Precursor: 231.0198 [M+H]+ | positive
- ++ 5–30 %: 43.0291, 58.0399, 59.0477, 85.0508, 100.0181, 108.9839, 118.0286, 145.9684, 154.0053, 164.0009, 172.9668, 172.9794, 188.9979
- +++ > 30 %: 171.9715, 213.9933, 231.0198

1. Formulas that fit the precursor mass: C9H5F3N2S (-0.1 ppm), C8H8Cl2N4 (-0.3 ppm), C8H7ClF4O (+1.6 ppm), C7H7F4O2P (+2.4 ppm), C6H12ClFN2S2 (+4.7 ppm); 10 CHNOPSFCl formulas within 5 ppm
2. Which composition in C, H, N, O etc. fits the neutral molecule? C8H8Cl2N4
3. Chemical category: Benzene and substituted derivatives / Halobenzenes
4. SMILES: NC(N)=NN=Cc1c(Cl)cccc1Cl
5. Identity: guanabenz
6. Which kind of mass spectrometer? Orbitrap ID-X, MSn scans merged into one pseudo-MS2
7. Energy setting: merged NCE 20/30/40/60
